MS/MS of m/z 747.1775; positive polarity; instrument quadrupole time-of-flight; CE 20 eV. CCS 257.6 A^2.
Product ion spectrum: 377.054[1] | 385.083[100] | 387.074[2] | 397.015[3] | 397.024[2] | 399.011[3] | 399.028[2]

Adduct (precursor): [2M+Na]+
Give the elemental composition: C17H18N2O5S
Which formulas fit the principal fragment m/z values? 385.083 C17H18N2NaO5S+
DBE: 10
